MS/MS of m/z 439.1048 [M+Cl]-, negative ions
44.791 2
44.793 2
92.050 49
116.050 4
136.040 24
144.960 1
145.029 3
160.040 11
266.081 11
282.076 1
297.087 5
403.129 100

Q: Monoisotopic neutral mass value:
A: 404.1372
Q: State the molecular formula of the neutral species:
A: C23H20N2O5
Q: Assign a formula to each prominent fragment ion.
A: 403.129 C23H19N2O5-, 266.081 C16H12NO3-, 160.040 C9H6NO2-, 136.040 C7H6NO2-, 92.050 C6H6N-
Q: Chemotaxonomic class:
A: Carboxylic acids and derivatives / Amino acids, peptides, and analogues
Q: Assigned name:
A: bentiromide
Q: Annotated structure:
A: O=C(O)c1ccc(NC(=O)C(Cc2ccc(O)cc2)NC(=O)c2ccccc2)cc1
Q: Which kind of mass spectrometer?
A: Orbitrap ID-X, MSn scans merged into one pseudo-MS2
Q: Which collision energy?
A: stepped or merged NCE 15/20/40/60
